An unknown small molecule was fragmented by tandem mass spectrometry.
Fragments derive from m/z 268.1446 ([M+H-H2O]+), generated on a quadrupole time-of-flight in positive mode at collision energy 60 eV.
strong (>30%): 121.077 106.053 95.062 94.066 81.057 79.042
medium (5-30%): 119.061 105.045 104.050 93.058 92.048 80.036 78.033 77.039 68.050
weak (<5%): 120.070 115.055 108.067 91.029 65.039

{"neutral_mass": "285.1477", "precursor_ion": "C16H18N3O+", "formula": "C16H19N3O2", "name": "3-{[(5-methylfuran-2-yl)methyl]amino}-1-(pyridin-3-yl)piperidin-2-one", "smiles": "Cc1ccc(CNC2CCCN(c3cccnc3)C2=O)o1"}
